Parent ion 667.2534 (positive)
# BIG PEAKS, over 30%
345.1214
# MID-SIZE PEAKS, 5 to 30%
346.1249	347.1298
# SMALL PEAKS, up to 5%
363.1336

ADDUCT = [2M+Na]+
NEUTRAL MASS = 322.1317
FORMULA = C19H18N2O3
INSTRUMENT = Bruker timsTOF Pro 2
COLLISION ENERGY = 20 eV
CCS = 258.4
